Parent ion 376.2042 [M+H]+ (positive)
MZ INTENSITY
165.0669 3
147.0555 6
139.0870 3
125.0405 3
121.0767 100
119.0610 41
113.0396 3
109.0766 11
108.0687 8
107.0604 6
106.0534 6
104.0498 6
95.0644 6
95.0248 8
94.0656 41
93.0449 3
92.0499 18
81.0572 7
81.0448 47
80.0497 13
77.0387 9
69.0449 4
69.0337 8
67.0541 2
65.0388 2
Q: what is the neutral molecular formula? C20H26FN3O3. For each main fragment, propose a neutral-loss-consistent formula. 109.0766 C6H9N2+; 94.0656 C6H8N+; 92.0499 C6H6N+; 81.0448 C4H5N2+; 80.0497 C5H6N+. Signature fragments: 77.0387 = phenyl. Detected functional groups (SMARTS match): amide; benzene ring; pyrazole; aryl fluoride. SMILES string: O=C(NCC(C)Oc1ccccc1F)C1CCOC1c1ccnn1C(C)C. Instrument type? Bruker timsTOF Pro 2. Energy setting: 60 eV. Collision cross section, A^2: 189.2.
